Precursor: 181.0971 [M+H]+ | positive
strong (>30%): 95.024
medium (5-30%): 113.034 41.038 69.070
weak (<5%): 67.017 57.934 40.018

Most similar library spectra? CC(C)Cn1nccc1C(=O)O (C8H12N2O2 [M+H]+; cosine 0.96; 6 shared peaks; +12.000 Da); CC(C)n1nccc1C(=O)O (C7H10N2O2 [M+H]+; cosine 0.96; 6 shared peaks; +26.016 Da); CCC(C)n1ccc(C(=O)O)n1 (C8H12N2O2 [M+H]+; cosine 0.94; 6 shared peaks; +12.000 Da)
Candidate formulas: C9H12N2O2 (-0.3 ppm), C4H13ClN6 (+4.5 ppm)
Formula: C9H12N2O2
Formula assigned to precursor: C9H13N2O2+
What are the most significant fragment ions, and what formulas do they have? 113.034 C4H5N2O2+; 95.024 C4H3N2O+; 69.070 C5H9+; 41.038 C3H5+
Please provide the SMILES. O=C(O)c1ccnn1C1CCCC1
MS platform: Orbitrap ID-X
CE: NCE 60%
